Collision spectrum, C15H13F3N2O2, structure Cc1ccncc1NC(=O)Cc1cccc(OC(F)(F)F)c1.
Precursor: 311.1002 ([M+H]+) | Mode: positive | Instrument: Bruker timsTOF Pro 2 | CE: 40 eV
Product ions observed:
82.0652(6%) 92.0497(5%) 108.0685(8%) 109.0764(100%) 110.0603(10%) 135.0560(31%) 175.0374(9%) 311.1003(15%)
Collision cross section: 167.1
